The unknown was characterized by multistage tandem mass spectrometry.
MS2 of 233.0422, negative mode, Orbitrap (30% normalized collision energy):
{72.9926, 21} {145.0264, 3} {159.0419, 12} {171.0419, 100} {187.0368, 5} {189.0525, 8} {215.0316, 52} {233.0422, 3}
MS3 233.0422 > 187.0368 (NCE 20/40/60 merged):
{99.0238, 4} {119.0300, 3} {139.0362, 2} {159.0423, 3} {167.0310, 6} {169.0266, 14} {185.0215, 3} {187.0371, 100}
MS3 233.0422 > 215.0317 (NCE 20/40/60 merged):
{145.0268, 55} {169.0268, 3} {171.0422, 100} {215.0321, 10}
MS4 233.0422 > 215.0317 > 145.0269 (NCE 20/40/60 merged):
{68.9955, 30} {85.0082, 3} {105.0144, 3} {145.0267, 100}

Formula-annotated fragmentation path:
C10H8F3O3- -(CH2O2)-> C9H6F3O-
C10H8F3O3- -(H2O)-> C10H6F3O2- -(C3H2O2)-> C7H4F3-
- Adduct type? [M-H]-
- What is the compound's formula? C10H9F3O3
- Elucidated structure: O=C(O)C(O)Cc1cccc(C(F)(F)F)c1
